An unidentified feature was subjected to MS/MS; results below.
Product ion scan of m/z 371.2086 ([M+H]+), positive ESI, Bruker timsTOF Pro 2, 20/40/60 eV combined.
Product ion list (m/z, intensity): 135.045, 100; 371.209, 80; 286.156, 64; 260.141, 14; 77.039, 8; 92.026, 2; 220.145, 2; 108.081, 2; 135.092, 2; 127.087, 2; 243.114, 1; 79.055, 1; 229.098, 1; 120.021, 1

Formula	C20H26N4O3
Smiles	COc1ccccc1-c1nc(C2CCN(C(C)C(=O)NC3CC3)CC2)no1
